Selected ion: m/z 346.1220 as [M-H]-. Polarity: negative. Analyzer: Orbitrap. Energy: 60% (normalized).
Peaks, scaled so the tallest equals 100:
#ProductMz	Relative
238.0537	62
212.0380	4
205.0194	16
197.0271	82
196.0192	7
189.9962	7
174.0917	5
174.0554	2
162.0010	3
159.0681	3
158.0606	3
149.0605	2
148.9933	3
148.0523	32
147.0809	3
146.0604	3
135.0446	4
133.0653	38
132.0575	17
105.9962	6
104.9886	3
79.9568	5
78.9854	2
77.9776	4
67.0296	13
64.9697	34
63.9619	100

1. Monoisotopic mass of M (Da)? 347.1304
2. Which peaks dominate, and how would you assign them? 238.0537 C11H12NO3S-; 205.0194 C10H7NO2S-; 197.0271 C9H9O3S-; 189.9962 C9H4NO2S-; 133.0653 C9H9O-; 67.0296 C3H3N2-; 64.9697 HO2S-; 63.9619 O2S-
3. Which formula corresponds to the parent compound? C17H21N3O3S
4. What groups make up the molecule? sulfonamide, benzene ring, pyrazole
5. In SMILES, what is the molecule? S(=O)(=O)(NC1CC(Cn2cccn2)C1)c1ccc2c(c1)CC(C)O2
